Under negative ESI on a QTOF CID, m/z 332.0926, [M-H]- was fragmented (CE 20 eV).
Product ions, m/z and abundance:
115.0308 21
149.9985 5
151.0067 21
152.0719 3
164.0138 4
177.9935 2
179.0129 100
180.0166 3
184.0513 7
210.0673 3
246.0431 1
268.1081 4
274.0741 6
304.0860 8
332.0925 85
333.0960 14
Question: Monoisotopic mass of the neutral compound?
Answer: 333.0993
Question: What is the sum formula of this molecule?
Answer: C15H16ClN5O2
Question: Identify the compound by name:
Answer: 2-chloro-N-{2,2-dimethyl-3-oxabicyclo[3.1.0]hexan-1-yl}-4-(1H-1,2,3,4-tetrazol-1-yl)benzamide
Question: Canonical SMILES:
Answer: C12COC(C)(C)C1(NC(=O)c1ccc(-n3cnnn3)cc1Cl)C2
